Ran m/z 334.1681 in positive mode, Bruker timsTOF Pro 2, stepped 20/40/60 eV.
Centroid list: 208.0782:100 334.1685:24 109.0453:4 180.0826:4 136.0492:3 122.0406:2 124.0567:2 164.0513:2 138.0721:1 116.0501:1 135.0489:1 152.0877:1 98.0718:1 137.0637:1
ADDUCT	[M+H]+
NEUTRAL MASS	333.1601
CANDIDATE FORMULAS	C15H27NO5S (-0.5 ppm), C16H20FN5O2 (+2.2 ppm), C11H21ClFN9 (+4.7 ppm), C10H25ClFN5O4 (+8.7 ppm); 37 CHNOPSFCl formulas within 10 ppm
FORMULA	C16H20FN5O2
NAME	N-[(4,5-dimethyl-4H-1,2,4-triazol-3-yl)methyl]-3-fluoro-4-(morpholin-4-yl)benzamide
SMILES	Cc1nnc(CNC(=O)c2ccc(N3CCOCC3)c(F)c2)n1C
